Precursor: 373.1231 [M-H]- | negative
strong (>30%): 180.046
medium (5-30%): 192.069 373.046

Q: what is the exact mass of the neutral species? 374.1303. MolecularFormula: C17H16F2N6O2. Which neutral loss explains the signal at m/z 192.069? C9H8FNO2. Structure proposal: Cc1nnnn1-c1cc(NC(=O)NCC(O)c2ccc(F)cc2)ccc1F. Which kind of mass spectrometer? Orbitrap ID-X. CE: NCE 15%.
